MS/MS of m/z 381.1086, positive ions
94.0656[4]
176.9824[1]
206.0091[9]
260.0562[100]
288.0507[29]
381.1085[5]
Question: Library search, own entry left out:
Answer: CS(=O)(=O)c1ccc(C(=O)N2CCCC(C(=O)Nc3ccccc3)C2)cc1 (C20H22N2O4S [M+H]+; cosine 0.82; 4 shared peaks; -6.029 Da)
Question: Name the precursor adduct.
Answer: [M+H]+
Question: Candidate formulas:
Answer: C21H20N2OS2 (-1.0 ppm), C18H18F2N2O3S (+1.9 ppm), C13H26Cl2O8 (+2.2 ppm), C12H21ClN6O4S (-5.3 ppm), C12H18ClF5N4O2 (-6.6 ppm); 165 CHNOPSFCl formulas within 10 ppm
Question: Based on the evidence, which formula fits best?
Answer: C18H18F2N2O3S
Question: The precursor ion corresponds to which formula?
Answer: C18H19F2N2O3S+
Question: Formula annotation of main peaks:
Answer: 288.0507 C12H12F2NO3S+, 260.0562 C11H12F2NO2S+, 206.0091 C7H6F2NO2S+, 94.0656 C6H8N+
Question: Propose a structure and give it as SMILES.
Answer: O=C(Nc1ccccc1)C1CCN(S(=O)(=O)c2cccc(F)c2F)CC1
Question: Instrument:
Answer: Bruker timsTOF Pro 2
Question: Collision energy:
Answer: 20 eV
Question: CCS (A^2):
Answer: 181.4
